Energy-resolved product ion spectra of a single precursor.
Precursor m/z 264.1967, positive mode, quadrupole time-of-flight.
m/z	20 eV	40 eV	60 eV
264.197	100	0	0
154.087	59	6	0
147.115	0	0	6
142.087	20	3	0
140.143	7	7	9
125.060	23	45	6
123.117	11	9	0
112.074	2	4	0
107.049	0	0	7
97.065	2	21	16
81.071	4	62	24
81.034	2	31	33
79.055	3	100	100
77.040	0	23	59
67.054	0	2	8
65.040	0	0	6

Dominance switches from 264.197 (C16H26NO2+) to 79.055 (C6H7+) across the collision energy range.
Adduct: [M+H-H2O]+
Write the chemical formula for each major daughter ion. 154.087 C8H12NO2+, 142.087 C7H12NO2+, 125.060 C7H9O2+, 123.117 C9H15+, 97.065 C6H9O+, 81.071 C6H9+, 81.034 C5H5O+, 79.055 C6H7+
What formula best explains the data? C16H27NO3
Tentative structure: O=C(NCC(CO)C1CCCCC1)C1CC2CCC1O2
